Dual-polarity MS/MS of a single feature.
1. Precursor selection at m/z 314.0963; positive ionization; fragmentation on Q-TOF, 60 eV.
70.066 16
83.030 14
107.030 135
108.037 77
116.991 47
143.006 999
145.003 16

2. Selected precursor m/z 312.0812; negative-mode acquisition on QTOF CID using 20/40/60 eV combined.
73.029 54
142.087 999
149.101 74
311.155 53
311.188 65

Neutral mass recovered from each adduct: 313.0890 from 314.0963 as [M+H]+; 313.0885 from 312.0812 as [M-H]-.
1. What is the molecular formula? C15H17ClFNO3
2. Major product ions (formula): from the [M-H]- precursor, 142.087 C7H12NO2-, 73.029 C3H5O2-
3. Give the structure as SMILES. CC(CN(C(=O)Cc1c(F)cccc1Cl)C1CC1)C(=O)O
